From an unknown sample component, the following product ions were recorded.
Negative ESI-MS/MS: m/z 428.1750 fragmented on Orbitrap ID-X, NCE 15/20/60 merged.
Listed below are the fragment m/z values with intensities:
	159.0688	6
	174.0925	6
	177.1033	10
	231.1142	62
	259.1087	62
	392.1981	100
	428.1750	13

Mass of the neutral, [M+Cl]- basis: 428.1750 - 34.9694 = 393.2056 Da
My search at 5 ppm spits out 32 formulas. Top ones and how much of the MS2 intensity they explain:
C16H27N9OS -0.8 ppm, 100%
C23H27N3O3 +0.9 ppm, 100%
C20H28FN3O4 -2.0 ppm, 100%
Coverage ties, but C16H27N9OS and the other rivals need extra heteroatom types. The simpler C23H27N3O3 is right (+0.9 ppm; RDBE 12).
Interpreting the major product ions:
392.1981 C23H26N3O3-, loss of hydrogen chloride (ClH)
259.1087 C14H15N2O3-, loss of C9H12ClN
231.1142 C13H15N2O2-, loss of C10H12ClNO
177.1033 C10H13N2O-, loss of C13H14ClNO2
174.0925 C11H12NO-, loss of C12H15ClN2O2
These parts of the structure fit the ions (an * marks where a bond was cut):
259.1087 *C(=O)CC(*)C(=O)Nc1ccc(CC(=O)N(C)C)cc1
231.1142 *NC(=O)C1CC(=O)N(c2ccccc2CC)C1
177.1033 *Nc1ccc(CC(=O)N(C)C)cc1
On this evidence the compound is N-{4-[(dimethylcarbamoyl)methyl]phenyl}-1-(2-ethylphenyl)-5-oxopyrrolidine-3-carboxamide (C23H27N3O3), SMILES CCc1ccccc1N1CC(C(=O)Nc2ccc(CC(=O)N(C)C)cc2)CC1=O.
